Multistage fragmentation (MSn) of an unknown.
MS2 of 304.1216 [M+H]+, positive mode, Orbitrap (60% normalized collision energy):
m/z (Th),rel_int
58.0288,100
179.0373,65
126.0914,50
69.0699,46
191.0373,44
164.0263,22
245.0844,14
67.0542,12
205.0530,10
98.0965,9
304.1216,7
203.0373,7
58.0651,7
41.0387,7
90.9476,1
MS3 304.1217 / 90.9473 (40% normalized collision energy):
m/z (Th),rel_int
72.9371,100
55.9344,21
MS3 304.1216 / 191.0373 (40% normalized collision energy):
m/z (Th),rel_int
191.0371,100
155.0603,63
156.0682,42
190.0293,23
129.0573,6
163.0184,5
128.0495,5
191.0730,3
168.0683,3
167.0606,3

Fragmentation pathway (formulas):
C16H19ClN3O+, minus C6H11NO gives C10H8ClN2+
- Which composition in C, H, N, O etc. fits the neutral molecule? C16H18ClN3O
- Which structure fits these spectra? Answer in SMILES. CNC(=O)C1CCN(c2ccnc3c(Cl)cccc23)CC1
